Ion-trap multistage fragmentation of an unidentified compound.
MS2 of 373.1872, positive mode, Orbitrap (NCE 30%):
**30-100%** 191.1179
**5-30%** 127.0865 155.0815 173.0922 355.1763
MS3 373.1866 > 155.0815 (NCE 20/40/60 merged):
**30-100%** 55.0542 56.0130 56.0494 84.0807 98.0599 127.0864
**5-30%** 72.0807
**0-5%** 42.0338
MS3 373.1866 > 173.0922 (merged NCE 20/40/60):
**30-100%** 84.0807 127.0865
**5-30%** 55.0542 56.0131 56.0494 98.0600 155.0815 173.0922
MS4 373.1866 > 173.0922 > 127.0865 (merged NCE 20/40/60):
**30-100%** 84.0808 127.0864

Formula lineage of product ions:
C19H25N4O4+ -(C12H14N2O2)-> C7H11N2O2+
Question: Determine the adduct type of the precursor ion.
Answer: [M+H]+
Question: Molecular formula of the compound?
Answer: C19H24N4O4
Question: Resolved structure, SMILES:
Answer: N1C(=O)N(CC(=O)Nc2ccc3c(c2)CCCN3C(C)=O)C(=O)C1(C)CC
